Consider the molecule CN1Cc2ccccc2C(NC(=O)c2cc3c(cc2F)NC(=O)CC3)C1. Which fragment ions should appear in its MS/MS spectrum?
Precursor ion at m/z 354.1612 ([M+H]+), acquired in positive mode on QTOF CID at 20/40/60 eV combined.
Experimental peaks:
-----
146.0969   100
144.0812   98
354.1620   46
105.0702   12
131.0730   10
130.0657   9
192.0461   9
103.0545   6
128.0516   2
117.0702   2
77.0390   2
-----
